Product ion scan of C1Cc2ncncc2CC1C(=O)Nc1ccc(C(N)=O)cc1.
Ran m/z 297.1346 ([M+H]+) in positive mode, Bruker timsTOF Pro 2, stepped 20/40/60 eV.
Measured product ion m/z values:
<peaks>
77.039	8 <C6H5+>
79.055	9 <C6H7+>
92.050	13 <C6H6N+>
106.066	10 <C7H8N+>
118.053	7 <C7H6N2+>
120.045	50 <C7H6NO+>
121.029	4
131.061	19 <C8H7N2+>
133.076	59 <C8H9N2+>
137.071	4 <C7H9N2O+>
280.109	100 <C16H14N3O2+>
297.135	35 <C16H17N4O2+>
</peaks>
